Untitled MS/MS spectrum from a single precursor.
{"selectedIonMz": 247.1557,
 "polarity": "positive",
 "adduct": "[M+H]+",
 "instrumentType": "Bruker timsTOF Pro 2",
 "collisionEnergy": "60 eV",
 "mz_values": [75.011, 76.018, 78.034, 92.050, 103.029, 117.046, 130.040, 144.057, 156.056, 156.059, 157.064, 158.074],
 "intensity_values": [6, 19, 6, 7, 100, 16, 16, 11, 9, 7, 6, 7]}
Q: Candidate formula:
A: C13H18N4O
Q: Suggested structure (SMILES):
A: COCCN1CCN(c2ccc(C#N)nc2)CC1
